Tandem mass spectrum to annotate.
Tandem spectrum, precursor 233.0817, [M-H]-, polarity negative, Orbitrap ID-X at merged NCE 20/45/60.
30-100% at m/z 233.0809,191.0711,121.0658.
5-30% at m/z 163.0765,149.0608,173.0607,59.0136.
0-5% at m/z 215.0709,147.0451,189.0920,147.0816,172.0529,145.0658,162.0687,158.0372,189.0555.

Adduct [M-H]- -> M = 233.0817 + 1.0073 = 234.0890 Da
How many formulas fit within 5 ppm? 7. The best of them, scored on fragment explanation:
C11H16F2OS -0.1 ppm, 57%
C13H14O4 -1.0 ppm, 100%
C8H15ClN4O2 +2.7 ppm, 99%
C7H15N4O3P +3.4 ppm, 99%
C6H14N6O2S -3.9 ppm, 20%
C13H14O4 was retained as the molecular formula: -1.0 ppm, RDBE 7, best fragment agreement.
Annotated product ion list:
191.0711 C11H11O3-, loss of C2H2O
173.0607 C11H9O2-, loss of C2H4O2
163.0765 C10H11O2-, loss of C3H2O2
149.0608 C9H9O2-, loss of C4H4O2
121.0658 C8H9O-, loss of C5H4O3
NPClassifier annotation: Polyketides / Naphthalenes / Naphthalenones
Which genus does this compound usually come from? Streptomyces
Here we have GTRI-02, C13H14O4, whose SMILES is CC(=O)c1c(O)cc2c(c1C)C(=O)CC(O)C2.
